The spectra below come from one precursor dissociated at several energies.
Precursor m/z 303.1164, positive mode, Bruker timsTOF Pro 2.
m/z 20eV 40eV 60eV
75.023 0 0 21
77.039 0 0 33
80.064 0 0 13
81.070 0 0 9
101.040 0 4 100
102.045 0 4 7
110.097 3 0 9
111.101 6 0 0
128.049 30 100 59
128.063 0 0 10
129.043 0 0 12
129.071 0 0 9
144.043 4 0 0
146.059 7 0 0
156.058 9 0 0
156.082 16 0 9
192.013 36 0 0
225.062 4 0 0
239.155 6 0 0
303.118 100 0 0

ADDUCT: [M+H-NH3]+
FRAGMENTS: 192.013 C9H6NO2S+; 128.049 C9H6N+; 80.064 C6H8+; 77.039 C6H5+
FORMULA: C16H21N3O2S
SMILES: CC(N)C1CCCCN1S(=O)(=O)c1cccc2cnccc12
